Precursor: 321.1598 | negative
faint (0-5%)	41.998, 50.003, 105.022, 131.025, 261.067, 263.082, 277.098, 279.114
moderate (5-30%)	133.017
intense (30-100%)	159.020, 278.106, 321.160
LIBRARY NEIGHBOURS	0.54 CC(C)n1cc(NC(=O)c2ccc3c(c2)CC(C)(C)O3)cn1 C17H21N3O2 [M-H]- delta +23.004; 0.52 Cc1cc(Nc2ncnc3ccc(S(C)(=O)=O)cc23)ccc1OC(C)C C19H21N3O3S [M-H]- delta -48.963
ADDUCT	[M-H]-
CANDIDATE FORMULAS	C12H23F5N2O2 (-2.8 ppm), C20H22N2O2 (-3.3 ppm), C11H24FN6O2P (-3.6 ppm), C18H21F3N2 (+4.3 ppm); 14 CHNOPSFCl formulas within 5 ppm
FORMULA	C20H22N2O2
FRAGMENTS	279.114 C17H15N2O2-; 278.106 C17H14N2O2-; 159.020 C8H3N2O2-
NEUTRAL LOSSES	C3H6 (propene) to 279.114
SMILES	CC(C)c1ccc(-c2nc(=O)n(C(C)C)c3ccc(O)cc23)cc1
INSTRUMENT	Orbitrap ID-X, MSn scans merged into one pseudo-MS2
COLLISION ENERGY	NCE 20/40/45/60 merged
